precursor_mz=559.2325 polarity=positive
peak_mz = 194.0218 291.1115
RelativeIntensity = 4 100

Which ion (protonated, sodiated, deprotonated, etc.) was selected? [2M+Na]+
What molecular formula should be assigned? C16H16N2O2
Major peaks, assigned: 291.1115 C16H16N2NaO2+; 194.0218 C10H5NNaO2+
Tentative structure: CC1=CCN(C(=O)c2cc3ccccc3[nH]c2=O)CC1
Which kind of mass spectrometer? Bruker timsTOF Pro 2
Collision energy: stepped 20/40/60 eV
Collision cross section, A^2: 244.1
